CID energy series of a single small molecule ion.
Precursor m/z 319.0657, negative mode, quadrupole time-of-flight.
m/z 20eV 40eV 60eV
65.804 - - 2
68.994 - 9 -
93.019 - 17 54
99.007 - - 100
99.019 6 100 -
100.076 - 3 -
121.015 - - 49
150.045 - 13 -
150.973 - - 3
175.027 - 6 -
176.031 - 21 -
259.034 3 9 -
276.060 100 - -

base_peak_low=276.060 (C10H9F3N3O3-); base_peak_high=99.007 (C2H2F3O-)
Question: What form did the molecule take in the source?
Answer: [M-H]-
Question: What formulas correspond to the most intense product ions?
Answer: 276.060 C10H9F3N3O3-, 99.019 C3H3N2O2-, 99.007 C2H2F3O-
Question: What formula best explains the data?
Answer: C11H11F3N4O4
Question: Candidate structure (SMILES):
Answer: O=C(N)C(NC(=O)c1ccc(OCC(F)(F)F)nc1)C(N)=O
